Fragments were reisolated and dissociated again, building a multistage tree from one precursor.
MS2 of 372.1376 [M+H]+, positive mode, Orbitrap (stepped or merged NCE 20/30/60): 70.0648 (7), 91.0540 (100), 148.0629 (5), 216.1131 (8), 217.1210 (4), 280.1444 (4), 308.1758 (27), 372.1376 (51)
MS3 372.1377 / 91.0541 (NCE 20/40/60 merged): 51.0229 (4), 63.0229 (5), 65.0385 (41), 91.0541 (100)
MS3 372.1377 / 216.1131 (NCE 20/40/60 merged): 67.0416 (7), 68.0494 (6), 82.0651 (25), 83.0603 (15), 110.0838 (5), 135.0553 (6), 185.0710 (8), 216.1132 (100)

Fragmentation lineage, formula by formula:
C19H22N3O3S+, minus C12H15N3O3S gives C7H7+
C19H22N3O3S+, minus C7H8O2S gives C12H14N3O+
Formula: C19H21N3O3S
Smiles: CN(C1CCN(c2nc3ccccc3o2)C1)S(=O)(=O)Cc1ccccc1
